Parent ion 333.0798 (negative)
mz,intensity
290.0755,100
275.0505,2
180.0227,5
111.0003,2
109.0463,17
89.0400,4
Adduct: [M-H]-
Candidate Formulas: C11H16F5N2O2P (+0.4 ppm), C8H17F3N6OS2 (+4.0 ppm), C17H16ClFN2O2 (-4.1 ppm), C11H24FO4PS2 (+9.9 ppm); 92 CHNOPSFCl formulas within 10 ppm
Formula: C17H16ClFN2O2
Precursor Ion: C17H15ClFN2O2-
Fragments: 290.0755 C16H14ClFNO-; 180.0227 C9H7ClNO-; 109.0463 C7H6F-
Rdbe: 10
Groups: amide, benzene ring, aryl fluoride, aryl chloride
Name: 2-(3-chlorophenyl)-2-[(5-fluoro-2-methylphenyl)formamido]propanamide
Smiles: Cc1ccc(F)cc1C(=O)NC(C)(C(N)=O)c1cccc(Cl)c1
Instrument: Bruker timsTOF Pro 2
Collision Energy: 20/40/60 eV combined
Ccs: 176.6
